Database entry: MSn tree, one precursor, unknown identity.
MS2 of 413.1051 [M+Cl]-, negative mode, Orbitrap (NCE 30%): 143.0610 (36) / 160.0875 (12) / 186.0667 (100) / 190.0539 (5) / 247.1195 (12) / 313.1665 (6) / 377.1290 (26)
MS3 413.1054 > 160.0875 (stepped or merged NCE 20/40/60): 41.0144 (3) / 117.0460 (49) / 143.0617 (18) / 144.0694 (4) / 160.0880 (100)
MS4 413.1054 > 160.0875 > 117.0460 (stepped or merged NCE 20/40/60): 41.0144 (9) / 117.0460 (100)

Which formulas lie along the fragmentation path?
C17H22ClN4O4S- -(C8H12ClNO4S)-> C9H10N3- -(C2H5N)-> C7H5N2-
Formula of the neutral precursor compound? C17H22N4O4S
2D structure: CC(NC(=O)N1CCOC2(CCS(=O)(=O)C2)C1)c1nc2ccccc2[nH]1
